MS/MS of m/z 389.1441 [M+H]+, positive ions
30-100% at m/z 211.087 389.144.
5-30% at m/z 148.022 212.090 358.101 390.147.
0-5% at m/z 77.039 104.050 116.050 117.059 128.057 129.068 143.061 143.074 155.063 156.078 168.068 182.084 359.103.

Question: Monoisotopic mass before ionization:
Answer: 388.1358
Question: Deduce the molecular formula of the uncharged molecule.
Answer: C22H20N4OS
Question: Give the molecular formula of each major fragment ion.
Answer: 358.101 C21H16N3OS+; 211.087 C13H11N2O+; 168.068 C11H8N2+; 148.022 C8H6NS+
Question: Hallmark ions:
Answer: 77.039 = phenyl
Question: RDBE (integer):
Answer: 15
Question: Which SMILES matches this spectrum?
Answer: CN(Cc1nc2ccccc2s1)C(=O)c1cc(C2CC2)nn1-c1ccccc1
Question: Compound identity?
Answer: N-[(1,3-benzothiazol-2-yl)methyl]-3-cyclopropyl-N-methyl-1-phenyl-1H-pyrazole-5-carboxamide
Question: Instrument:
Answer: Bruker timsTOF Pro 2
Question: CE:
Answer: stepped 20/40/60 eV
Question: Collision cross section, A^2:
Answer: 192.9
